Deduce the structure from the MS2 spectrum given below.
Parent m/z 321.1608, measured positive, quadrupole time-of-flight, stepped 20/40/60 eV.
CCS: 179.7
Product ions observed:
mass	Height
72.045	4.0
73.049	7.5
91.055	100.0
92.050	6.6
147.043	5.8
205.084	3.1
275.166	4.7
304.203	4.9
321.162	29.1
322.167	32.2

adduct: [M+H-H2O]+
formula: C20H22N2O3
smiles: O=C(Nc1ccc2c(c1)CCC2)C(=O)N(CCO)Cc1ccccc1
name: N'-benzyl-N-(2,3-dihydro-1H-inden-5-yl)-N'-(2-hydroxyethyl)ethanediamide
